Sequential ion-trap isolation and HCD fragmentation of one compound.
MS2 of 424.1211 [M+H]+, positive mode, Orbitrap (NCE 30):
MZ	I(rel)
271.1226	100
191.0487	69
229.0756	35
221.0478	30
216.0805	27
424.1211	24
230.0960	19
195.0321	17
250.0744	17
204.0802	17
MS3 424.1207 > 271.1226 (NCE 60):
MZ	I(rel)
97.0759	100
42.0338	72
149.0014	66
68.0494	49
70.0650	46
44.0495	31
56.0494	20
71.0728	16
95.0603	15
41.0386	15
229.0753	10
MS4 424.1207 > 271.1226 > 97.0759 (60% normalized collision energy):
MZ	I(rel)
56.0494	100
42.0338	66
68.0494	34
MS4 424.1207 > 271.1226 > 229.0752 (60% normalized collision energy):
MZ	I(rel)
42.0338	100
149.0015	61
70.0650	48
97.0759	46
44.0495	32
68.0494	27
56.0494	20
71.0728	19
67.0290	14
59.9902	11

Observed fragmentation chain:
C18H23ClN5O3S+ -(C7H4ClNO)-> C11H19N4O2S+ -(C6H10N2O2S)-> C5H9N2+
C18H23ClN5O3S+ -(C7H4ClNO)-> C11H19N4O2S+ -(C3H6)-> C8H13N4O2S+
FORMULA: C18H22ClN5O3S
SMILES: CC(C)n1cnc(S(=O)(=O)N(C)C2CN(Cc3noc4ccc(Cl)cc34)C2)c1
